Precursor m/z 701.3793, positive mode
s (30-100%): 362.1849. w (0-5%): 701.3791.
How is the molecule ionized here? [2M+Na]+. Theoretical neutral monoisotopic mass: 339.1947. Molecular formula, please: C20H25N3O2. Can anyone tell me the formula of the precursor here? C40H50N6NaO4+. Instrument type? Bruker timsTOF Pro 2. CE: 20/40/60 eV combined. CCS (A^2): 263.8.
